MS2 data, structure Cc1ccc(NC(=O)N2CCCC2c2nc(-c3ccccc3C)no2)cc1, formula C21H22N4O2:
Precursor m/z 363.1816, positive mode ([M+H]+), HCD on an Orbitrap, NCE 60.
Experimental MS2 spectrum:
70.0648,100 (C4H8N+); 116.0491,15 (C8H6N+); 134.0597,5 (C8H8NO+); 159.0549,6 (C9H7N2O+)
